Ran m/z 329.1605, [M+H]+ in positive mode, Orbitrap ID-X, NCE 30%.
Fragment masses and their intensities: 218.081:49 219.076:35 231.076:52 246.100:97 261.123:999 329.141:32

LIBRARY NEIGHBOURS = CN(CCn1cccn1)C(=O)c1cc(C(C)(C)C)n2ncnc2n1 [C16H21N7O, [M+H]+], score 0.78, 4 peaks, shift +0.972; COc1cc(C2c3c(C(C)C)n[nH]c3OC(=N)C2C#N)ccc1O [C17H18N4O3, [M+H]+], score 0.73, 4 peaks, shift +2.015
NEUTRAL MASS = 328.1535
CANDIDATE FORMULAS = C17H20N4O3 (-1.0 ppm), C9H24N6O5S (+1.0 ppm), C16H28Cl2F2 (-1.2 ppm), C10H20N10OS (-3.1 ppm), C10H17FN10O2 (+3.7 ppm); 23 CHNOPSFCl formulas within 5 ppm
FORMULA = C17H20N4O3
GROUPS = amide; methoxy; benzene ring; indole; imidazole
NAME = N-[2-(1H-imidazol-1-yl)ethyl]-4,7-dimethoxy-1-methyl-1H-indole-2-carboxamide
SMILES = COc1ccc(OC)c2c1cc(C(=O)NCCn1ccnc1)n2C
